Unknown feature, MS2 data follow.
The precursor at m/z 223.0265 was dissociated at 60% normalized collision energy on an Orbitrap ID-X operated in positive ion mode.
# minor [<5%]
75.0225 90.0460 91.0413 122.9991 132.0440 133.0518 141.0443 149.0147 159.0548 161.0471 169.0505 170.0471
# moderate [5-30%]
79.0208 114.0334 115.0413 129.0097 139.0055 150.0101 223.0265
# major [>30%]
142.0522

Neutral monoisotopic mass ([M+H]+): 223.0265 - 1.0073 = 222.0192 Da
Of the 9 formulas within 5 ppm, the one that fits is C10H7ClN2O2 (-1.7 ppm, RDBE 8).
Formulas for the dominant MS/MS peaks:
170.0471 C10H6N2O+, loss of ClH2O
142.0522 C9H6N2+, loss of CH2ClO2
141.0443 C9H5N2+, loss of CH3ClO2
75.0225 C6H3+, loss of C4H5ClN2O2
Hence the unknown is O=C(O)c1ccn(-c2cccc(Cl)c2)n1, corresponding to C10H7ClN2O2.
